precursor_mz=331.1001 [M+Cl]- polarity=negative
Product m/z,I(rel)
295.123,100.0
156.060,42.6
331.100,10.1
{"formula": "C13H20N4O2S", "smiles": "CC(C)(C)c1nsc(NC(=O)NC2C=CC(CO)C2)n1", "instrument": "Orbitrap ID-X", "collision_energy": "NCE 15"}
